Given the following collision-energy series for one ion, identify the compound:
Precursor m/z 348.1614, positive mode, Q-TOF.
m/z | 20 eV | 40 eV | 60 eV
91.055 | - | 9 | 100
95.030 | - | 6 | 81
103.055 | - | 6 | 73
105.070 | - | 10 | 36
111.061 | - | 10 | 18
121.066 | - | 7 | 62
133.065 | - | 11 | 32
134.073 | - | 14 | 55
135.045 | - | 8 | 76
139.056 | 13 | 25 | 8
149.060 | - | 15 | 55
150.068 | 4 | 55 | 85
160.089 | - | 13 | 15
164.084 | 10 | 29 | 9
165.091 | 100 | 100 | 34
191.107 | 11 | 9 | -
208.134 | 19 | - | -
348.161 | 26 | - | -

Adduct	[M+H]+
Fragments	208.134 C12H18NO2+, 165.091 C10H13O2+, 149.060 C9H9O2+, 139.056 C8H8FO+, 135.045 C8H7O2+, 134.073 C9H10O+, 133.065 C9H9O+, 111.061 C7H8F+
Formula	C19H22FNO4
Smiles	COc1ccc(CCNC(=O)C(C)Oc2ccc(F)cc2)cc1OC
Name	N-[2-(3,4-dimethoxyphenyl)ethyl]-2-(4-fluorophenoxy)propanamide
